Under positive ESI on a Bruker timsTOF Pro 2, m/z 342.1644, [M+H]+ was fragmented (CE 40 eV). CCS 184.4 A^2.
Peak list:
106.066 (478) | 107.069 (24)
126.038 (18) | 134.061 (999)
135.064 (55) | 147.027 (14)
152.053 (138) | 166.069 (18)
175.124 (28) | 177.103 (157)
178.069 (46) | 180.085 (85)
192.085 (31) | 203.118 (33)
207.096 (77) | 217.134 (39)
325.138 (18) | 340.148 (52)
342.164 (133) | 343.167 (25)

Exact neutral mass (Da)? 341.1562. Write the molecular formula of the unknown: C19H23N3OS. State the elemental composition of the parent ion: C19H24N3OS+. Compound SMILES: N1(Cc2ccc(C(N)=O)cc2)CCCC(c2nc3c(s2)CCC3)C1. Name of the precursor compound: 4-[(3-{4H,5H,6H-cyclopenta[d][1,3]thiazol-2-yl}piperidin-1-yl)methyl]benzamide.
